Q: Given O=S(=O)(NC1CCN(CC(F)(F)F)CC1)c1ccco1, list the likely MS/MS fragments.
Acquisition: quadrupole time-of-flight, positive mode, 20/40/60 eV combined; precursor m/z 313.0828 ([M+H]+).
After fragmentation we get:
**>30%** 166.0850
**5-30%** 110.0221,138.0533,313.0833
**<5%** 112.0376,245.0572
Collision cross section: 158.6
